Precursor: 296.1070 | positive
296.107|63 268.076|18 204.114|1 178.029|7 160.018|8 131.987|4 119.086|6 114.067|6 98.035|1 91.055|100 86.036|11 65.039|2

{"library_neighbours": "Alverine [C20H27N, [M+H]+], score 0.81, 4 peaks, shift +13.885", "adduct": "[M+H]+", "candidate_formulas": "C13H14F5NO (+0.6 ppm), C13H17N3O3S (+2.2 ppm), C8H18ClN7OS (+5.1 ppm), C15H18ClNO3 (+7.5 ppm), C15H15F2NO3 (-7.7 ppm); 34 CHNOPSFCl formulas within 10 ppm", "formula": "C13H17N3O3S", "fragments": "268.076 C11H14N3O3S+, 131.987 C2H2N3O2S+, 119.086 C9H11+, 114.067 C4H8N3O+, 91.055 C7H7+, 86.036 C2H4N3O+", "name": "4-ethyl-5-(3-phenylpropanesulfonyl)-4H-1,2,4-triazol-3-ol", "smiles": "C(Cc1ccccc1)CS(=O)(=O)c1nnc(O)n1CC", "instrument": "Bruker timsTOF Pro 2", "collision_energy": "20/40/60 eV combined", "ccs": "161.6"}
